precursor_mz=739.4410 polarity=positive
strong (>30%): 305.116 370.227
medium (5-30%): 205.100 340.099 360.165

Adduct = [2M+H]+
Formula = C20H27N5O2
Groups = amide; methoxy; secondary amine; benzene ring; pyrrolidine; pyrimidine
Smiles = COCc1cccc(CNC2CCN(c3nc(C(N)=O)nc(C)c3C)C2)c1
Instrument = Bruker timsTOF Pro 2
Collision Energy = 40 eV
Ccs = 263.5
